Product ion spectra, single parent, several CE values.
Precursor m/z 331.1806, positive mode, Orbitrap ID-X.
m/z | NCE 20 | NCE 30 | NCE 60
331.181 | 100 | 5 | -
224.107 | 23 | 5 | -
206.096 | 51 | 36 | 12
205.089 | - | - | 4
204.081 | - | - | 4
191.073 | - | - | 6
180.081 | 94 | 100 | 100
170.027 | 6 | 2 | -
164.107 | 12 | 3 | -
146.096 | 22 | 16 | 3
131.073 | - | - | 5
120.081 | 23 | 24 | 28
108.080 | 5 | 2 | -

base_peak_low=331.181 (C22H23N2O+); base_peak_high=180.081 (C13H10N+)
1. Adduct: [M+H]+
2. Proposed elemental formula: C22H22N2O
3. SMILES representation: Cc1ccc(NCC(O)Cn2c3ccccc3c3ccccc32)cc1
4. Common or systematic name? 1-(9H-carbazol-9-yl)-3-[(4-methylphenyl)amino]propan-2-ol
